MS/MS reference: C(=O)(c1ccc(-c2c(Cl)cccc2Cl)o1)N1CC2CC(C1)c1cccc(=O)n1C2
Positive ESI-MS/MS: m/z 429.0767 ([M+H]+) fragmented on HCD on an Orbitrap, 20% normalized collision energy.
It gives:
(160.075, 0.023) | (189.102, 0.030) (C11H13N2O+) | (217.097, 0.212) (C12H13N2O2+) | (235.107, 0.110) | (238.966, 0.041) (C11H5Cl2O2+) | (429.077, 1.000) (C22H19Cl2N2O3+)
